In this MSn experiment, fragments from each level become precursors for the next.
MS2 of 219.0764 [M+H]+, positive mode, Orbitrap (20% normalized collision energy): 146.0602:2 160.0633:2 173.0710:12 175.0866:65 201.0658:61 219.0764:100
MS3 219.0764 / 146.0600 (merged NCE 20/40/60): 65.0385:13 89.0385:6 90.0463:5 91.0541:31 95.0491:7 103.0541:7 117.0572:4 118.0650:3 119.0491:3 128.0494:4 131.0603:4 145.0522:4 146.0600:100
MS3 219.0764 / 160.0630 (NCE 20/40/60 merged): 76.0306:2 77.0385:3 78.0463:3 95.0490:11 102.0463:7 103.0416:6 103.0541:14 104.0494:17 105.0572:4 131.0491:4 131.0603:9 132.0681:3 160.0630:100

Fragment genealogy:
C11H11N2O3+, minus C2H3O2 gives C9H8N2O+
Deduce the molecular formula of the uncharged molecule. C11H10N2O3. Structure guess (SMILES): Cn1nc(CC(=O)O)c2ccccc2c1=O.
